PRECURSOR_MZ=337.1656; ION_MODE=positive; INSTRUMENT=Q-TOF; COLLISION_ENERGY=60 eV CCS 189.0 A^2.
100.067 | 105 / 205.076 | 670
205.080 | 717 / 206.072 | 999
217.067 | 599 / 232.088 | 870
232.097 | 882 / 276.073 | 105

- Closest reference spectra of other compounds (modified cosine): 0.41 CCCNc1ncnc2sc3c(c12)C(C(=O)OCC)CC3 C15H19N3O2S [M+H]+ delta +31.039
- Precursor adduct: [M+H]+
- So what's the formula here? C19H20N4O2
- Product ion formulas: 232.088 C15H10N3+, 206.072 C13H8N3+, 205.076 C14H9N2+
- SMILES: Cc1ccc(CN2CCOCC2)cc1NC(=O)c1ccc(C#N)cn1
